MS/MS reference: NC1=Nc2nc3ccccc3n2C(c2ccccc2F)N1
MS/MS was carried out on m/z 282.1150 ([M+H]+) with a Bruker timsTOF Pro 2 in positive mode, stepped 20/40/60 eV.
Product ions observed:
strong (>30%): 124.056 [C7H7FN+] 159.067 [C8H7N4+] 282.116 [C15H13FN5+]
medium (5-30%): 90.034 92.050 97.045 [C6H6F+] 118.053 132.056 134.071 245.082 [C15H9N4+] 265.089 [C15H10FN4+]
weak (<5%): 105.045
CCS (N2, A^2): 158.5
